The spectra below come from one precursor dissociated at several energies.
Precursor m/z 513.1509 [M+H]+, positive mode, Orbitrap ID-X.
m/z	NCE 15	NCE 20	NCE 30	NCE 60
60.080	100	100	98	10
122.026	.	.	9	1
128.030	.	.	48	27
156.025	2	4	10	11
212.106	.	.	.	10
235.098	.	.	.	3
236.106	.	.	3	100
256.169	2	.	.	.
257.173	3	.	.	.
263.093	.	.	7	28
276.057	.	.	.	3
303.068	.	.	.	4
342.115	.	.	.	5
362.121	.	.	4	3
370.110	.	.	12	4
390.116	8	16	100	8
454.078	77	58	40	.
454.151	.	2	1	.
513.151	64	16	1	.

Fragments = 454.078 C21H14F2N5O3S+; 390.116 C21H14F2N5O+; 370.110 C21H13FN5O+; 263.093 C15H11N4O+; 156.025 C7H4F2NO+; 128.030 C6H4F2N+; 60.080 C3H10N+
Formula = C24H22F2N6O3S
Class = Carbonyl compounds
Smiles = CCN(C)S(=O)(=O)Nc1ccc(F)c(C(=O)c2c[nH]c3ncc(-c4cnc(C5CC5)nc4)cc23)c1F
